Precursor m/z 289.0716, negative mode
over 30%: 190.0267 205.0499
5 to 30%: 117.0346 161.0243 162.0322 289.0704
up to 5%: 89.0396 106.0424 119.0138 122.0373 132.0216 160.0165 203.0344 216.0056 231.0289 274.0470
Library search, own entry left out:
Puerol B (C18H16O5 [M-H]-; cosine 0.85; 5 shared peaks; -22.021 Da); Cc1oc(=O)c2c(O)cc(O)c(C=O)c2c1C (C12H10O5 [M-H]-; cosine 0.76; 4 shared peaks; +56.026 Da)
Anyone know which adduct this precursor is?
[M-H]-
Which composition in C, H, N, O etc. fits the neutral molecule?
C15H14O6
Q: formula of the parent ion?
C15H13O6-
Write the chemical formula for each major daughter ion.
274.0470 C14H10O6-; 205.0499 C11H9O4-; 190.0267 C10H6O4-; 162.0322 C9H6O3-; 161.0243 C9H5O3-
Mass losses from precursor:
CH3 (a methyl radical) to 274.0470
Count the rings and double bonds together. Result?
9
Natural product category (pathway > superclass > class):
Polyketides > Naphthalenes > Naphthalenes and derivatives
Compound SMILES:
COc1cc(O)cc2cc3c(c(O)c12)C(=O)CC(C)(O)O3
Which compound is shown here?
O8-Demethylfonsecin B
Top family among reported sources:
Trichocomaceae
MS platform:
Orbitrap ID-X, MSn scans merged into one pseudo-MS2
Which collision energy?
stepped or merged NCE 20/30/40/60
